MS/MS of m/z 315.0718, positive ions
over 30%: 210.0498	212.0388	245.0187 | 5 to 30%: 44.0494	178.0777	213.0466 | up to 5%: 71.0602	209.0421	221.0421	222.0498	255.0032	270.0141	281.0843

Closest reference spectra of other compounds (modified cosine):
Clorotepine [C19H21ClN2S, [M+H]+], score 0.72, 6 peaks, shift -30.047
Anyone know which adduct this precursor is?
[M+H]+
Candidate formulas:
C17H15ClN2S (+0.2 ppm), C9H11ClN8O3 (+0.8 ppm), C12H12F2N4O2S (-1.2 ppm), C9H10F4N4O4 (+2.2 ppm), C15H14N4S2 (-4.7 ppm); 33 CHNOPSFCl formulas within 5 ppm
Molecular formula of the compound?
C17H15ClN2S
Annotate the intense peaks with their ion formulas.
270.0141 C15H9ClNS+; 245.0187 C14H10ClS+; 222.0498 C15H10S+; 213.0466 C14H10Cl+; 212.0388 C14H9Cl+; 210.0498 C14H10S+; 178.0777 C14H10+; 44.0494 C2H6N+
Enter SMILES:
N1CCN=C1C1c2ccccc2CSc2ccc(Cl)cc21
Which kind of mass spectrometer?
Orbitrap ID-X
Collision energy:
NCE 60%
